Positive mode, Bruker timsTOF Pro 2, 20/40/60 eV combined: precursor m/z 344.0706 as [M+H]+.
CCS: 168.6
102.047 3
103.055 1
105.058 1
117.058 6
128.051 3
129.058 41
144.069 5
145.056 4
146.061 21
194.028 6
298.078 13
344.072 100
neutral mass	343.0627
candidate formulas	C10H12F3N3O7 (+1.7 ppm), C16H13N3O4S (+1.9 ppm), C19H12F3NS (-2.7 ppm), C12H15ClN5O3P (+9.4 ppm); 95 CHNOPSFCl formulas within 10 ppm
formula	C16H13N3O4S
smiles	O=[N+]([O-])c1ccc(CNS(=O)(=O)c2cccc3cnccc23)cc1
